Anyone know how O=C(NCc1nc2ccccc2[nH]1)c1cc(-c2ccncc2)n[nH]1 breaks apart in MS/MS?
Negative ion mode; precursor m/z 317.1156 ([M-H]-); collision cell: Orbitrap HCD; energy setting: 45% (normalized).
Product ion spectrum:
strong (>30%): 144.056 187.062 41.998 172.051
medium (5-30%): 146.072 169.051 117.045
weak (<5%): 317.115
